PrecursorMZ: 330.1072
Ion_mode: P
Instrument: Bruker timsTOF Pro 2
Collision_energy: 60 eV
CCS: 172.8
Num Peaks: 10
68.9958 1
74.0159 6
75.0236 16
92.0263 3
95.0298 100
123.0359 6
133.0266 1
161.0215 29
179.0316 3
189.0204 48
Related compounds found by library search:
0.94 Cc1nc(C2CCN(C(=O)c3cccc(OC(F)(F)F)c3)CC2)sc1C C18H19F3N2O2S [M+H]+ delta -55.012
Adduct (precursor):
[M+H]+
Possible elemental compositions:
C10H24N3O3PS2 (+0.8 ppm), C14H14F3N3O3 (+3.6 ppm), C15H21FNO2PS (-4.7 ppm), C12H25ClNO3PS (+5.5 ppm), C9H12F5N7O (-7.4 ppm); 62 CHNOPSFCl formulas within 10 ppm
Suggest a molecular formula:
C14H14F3N3O3
2D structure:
CC(=O)NC(C)(C)c1noc(-c2cccc(OC(F)(F)F)c2)n1
